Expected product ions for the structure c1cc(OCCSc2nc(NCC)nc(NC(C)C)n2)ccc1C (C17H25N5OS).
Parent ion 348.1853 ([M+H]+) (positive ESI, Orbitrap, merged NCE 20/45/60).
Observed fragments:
high (above 30% of base peak) | 198.081 348.185
mid (5-30%) | 68.024 96.055 103.032 128.027 156.059 240.128
